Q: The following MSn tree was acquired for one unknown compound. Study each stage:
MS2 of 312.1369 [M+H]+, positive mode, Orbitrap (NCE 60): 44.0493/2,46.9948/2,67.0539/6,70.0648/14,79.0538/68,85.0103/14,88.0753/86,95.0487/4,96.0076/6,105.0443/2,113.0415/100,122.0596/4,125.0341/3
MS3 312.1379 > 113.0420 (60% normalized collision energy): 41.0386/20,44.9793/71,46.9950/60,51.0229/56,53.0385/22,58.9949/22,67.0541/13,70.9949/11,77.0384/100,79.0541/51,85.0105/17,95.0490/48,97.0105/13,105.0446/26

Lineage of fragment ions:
C14H22N3O3S+ -(C8H13N3O3)-> C6H9S+
- Formula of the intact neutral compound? C14H21N3O3S
- Tentative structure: O=C(NCC1(N2CCOCC2)CCSCC1)c1ccno1
